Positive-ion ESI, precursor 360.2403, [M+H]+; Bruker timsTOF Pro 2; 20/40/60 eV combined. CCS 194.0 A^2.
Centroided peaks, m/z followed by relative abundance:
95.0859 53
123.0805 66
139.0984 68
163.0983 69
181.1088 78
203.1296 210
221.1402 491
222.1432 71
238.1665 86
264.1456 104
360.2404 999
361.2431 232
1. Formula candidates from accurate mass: C17H34N3O3P (-2.1 ppm), C19H29N5O2 (+2.5 ppm), C24H29N3 (-8.7 ppm); 18 CHNOPSFCl formulas within 10 ppm
2. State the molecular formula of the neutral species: C19H29N5O2
3. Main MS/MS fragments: 264.1456 C12H18N5O2+, 238.1665 C11H20N5O+, 221.1402 C11H17N4O+, 203.1296 C11H15N4+, 181.1088 C8H13N4O+
4. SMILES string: C1C=C(CC(=O)NCC2CC(O)CN2c2cc(N(C)C)ncn2)CCC1
